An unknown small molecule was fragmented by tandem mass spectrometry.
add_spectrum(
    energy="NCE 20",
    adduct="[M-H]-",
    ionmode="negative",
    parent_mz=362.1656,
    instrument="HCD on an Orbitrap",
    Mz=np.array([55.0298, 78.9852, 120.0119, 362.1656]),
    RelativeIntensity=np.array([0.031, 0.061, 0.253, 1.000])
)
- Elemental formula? C17H25N5O2S
- Proposed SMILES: Cc1ccc(C2CCN(c3nnc(C(C)NS(C)(=O)=O)n3C)C2)cc1
